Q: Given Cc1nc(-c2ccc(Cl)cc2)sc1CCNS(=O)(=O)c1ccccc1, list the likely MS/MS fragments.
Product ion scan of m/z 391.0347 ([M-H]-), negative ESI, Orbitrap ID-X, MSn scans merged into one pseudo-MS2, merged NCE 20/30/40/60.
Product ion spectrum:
abundant [> 30 %]: [222.0146]
less abundant [5–30 %]: [156.0123,180.9883,206.9913,391.0339]
low abundance [≤ 5 %]: [85.0117,92.0505,179.9806,186.0382]
